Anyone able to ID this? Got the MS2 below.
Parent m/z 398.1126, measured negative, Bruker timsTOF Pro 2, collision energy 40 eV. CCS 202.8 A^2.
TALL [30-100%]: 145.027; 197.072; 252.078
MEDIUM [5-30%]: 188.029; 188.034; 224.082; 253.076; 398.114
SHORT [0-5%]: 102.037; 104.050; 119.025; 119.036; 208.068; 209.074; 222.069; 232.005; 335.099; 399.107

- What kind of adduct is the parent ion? [M-H]-
- Annotate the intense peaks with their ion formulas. 252.078 C14H10N3O2-; 224.082 C13H10N3O-; 197.072 C12H9N2O-; 188.034 C8H5F3NO-; 145.027 C7H4F3-; 119.025 C6H3N2O-; 104.050 C7H6N-
- Give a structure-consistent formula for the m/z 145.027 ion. C7H4F3-
- What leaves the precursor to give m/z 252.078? C7H5F3
- Predicted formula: C21H16F3N3O2
- Double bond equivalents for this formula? 14
- Substructures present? amide, benzene ring, pyridine, trifluoromethyl
- Structure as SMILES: O=C(NCc1cccc(C(=O)Nc2ccncc2)c1)c1cccc(C(F)(F)F)c1
